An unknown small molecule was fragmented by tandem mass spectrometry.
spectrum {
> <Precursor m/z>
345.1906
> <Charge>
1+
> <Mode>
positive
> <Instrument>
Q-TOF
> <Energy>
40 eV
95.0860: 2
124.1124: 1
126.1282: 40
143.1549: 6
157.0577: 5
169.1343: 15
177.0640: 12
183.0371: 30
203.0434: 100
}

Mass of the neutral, [M+H]+ basis: 345.1906 - 1.0073 = 344.1833 Da
44 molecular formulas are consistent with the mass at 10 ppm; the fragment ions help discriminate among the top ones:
C12H29ClN4O5 +2.0 ppm, 53%
C11H29N4O6P +2.5 ppm, 91%
C16H23F3N4O +2.7 ppm, 100%
C14H20N10O +3.4 ppm, 84%
C10H25FN6O6 +4.0 ppm, 91%
C16H23F3N4O explains the most fragment signal, so it is taken as the formula (+2.7 ppm, 6 rings plus double bonds).
Sub-formulas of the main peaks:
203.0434 C8H6F3N2O+, loss of C8H18N2
183.0371 C8H5F2N2O+, loss of C8H19FN2
177.0640 C7H8F3N2+, loss of C9H16N2O
169.1343 C9H17N2O+, loss of C7H7F3N2
157.0577 C7H7F2N2+, loss of C9H17FN2O
143.1549 C8H19N2+, loss of C8H5F3N2O
126.1282 C8H16N+, loss of C8H8F3N3O
Correct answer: Cc1cc(NC(=O)NCC2CCCCN(C)C2)cnc1C(F)(F)F with formula C16H23F3N4O
